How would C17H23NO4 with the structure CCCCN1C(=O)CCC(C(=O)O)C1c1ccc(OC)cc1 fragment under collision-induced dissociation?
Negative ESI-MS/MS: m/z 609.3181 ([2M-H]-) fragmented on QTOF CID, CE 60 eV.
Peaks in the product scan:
big peaks (> 30 %) | 145.065,146.074,161.097,260.166,304.155
small peaks (≤ 5 %) | 168.103
